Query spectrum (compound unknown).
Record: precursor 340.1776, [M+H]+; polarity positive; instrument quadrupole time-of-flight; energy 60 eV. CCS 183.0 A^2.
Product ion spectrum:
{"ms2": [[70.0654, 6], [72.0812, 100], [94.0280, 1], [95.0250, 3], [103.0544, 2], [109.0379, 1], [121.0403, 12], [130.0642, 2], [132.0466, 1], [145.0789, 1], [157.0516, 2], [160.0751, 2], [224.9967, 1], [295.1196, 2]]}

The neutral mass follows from [M+H]+ as 340.1776 - 1.0073 = 339.1703 Da.
formula_candidates=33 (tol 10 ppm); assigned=C18H21N5O2; error=+2.4 ppm; rdbe=11
MS2 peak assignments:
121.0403 C6H5N2O+, loss of C12H17N3O
95.0250 C4H3N2O+, loss of C14H19N3O
72.0812 C4H10N+, loss of C14H12N4O2
70.0654 C4H8N+, loss of C14H14N4O2
Fragment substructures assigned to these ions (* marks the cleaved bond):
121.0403 *CCn1cc(C(*)=O)cn1
95.0250 *C(=O)c1cnn(*)c1
72.0812 *CCN(C)C
70.0654 *CCN(C)C
The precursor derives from 1-[2-(dimethylamino)ethyl]-N-[4-methyl-3-(1,3-oxazol-2-yl)phenyl]-1H-pyrazole-4-carboxamide (C18H21N5O2), SMILES Cc1ccc(NC(=O)c2cnn(CCN(C)C)c2)cc1-c1ncco1.
